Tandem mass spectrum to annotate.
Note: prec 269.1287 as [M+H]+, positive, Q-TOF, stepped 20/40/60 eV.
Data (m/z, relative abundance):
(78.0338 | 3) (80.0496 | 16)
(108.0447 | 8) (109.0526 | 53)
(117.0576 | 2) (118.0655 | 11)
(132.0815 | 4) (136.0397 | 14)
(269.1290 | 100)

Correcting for [M+H]+, the parent compound comes out at 269.1287 - 1.0073 = 268.1214 Da.
My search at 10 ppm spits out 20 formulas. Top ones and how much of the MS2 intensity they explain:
C7H18FN6O2P +0.5 ppm, 77%
C16H16N2O2 +0.9 ppm, 100%
C13H17FN2O3 -3.3 ppm, 100%
C11H16F4N2O +5.8 ppm, 62%
C9H13FN8O +6.7 ppm, 88%
Candidate C16H16N2O2 preferred (+0.9 ppm, RDBE 10); candidates such as C13H17FN2O3 achieve the same coverage only with more heteroatom kinds.
Identify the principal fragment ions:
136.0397 C7H6NO2+, loss of C9H11N
132.0815 C9H10N+, loss of C7H7NO2
118.0655 C8H8N+, loss of C8H9NO2
109.0526 C6H7NO+, loss of C10H10NO
108.0447 C6H6NO+, loss of C10H11NO
80.0496 C5H6N+, loss of C11H11NO2
These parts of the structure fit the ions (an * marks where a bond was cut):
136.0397 *C(=O)c1ccn(C)c(=O)c1
132.0815 *N1c2ccccc2CC1C
118.0655 *C1Cc2ccccc2N1*
109.0526 *c1ccn(C)c(=O)c1
Note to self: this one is O=c1cc(C(=O)N2c3ccccc3CC2C)ccn1C, C16H16N2O2.
